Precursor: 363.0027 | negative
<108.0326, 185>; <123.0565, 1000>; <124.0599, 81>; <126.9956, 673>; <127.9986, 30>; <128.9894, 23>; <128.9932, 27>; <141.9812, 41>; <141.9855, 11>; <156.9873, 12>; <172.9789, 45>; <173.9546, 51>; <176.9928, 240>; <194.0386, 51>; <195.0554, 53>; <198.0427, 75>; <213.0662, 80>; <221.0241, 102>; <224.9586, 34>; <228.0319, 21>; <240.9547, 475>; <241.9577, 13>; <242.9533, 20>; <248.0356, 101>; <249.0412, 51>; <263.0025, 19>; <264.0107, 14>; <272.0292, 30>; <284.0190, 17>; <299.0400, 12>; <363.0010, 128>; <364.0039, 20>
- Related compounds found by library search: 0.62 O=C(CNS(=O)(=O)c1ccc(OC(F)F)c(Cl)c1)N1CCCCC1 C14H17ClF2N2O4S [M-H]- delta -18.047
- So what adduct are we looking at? [M-H]-
- Candidate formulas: C10H6F2N4O9 (-0.8 ppm), C14H9N2O8P (+0.9 ppm), C13H11ClF2N2O4S (+1.0 ppm), C8H14ClFN4O5S2 (+5.9 ppm), C9H15F2N2O5PS2 (-7.8 ppm); 173 CHNOPSFCl formulas within 10 ppm
- Which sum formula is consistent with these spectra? C13H11ClF2N2O4S
- Precursor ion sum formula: C13H10ClF2N2O4S-
- Write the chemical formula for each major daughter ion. 240.9547 C7H4ClF2O3S-, 173.9546 C6H3ClO2S-, 126.9956 C6H4ClO-, 123.0565 C6H7N2O-, 108.0326 C5H4N2O-
- Which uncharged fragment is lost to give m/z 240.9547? C6H6N2O
- Annotated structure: Cn1cccc(NS(=O)(=O)c2ccc(OC(F)F)c(Cl)c2)c1=O
- Which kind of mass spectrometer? Bruker timsTOF Pro 2
- Which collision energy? 40 eV
- Collision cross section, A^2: 175.6
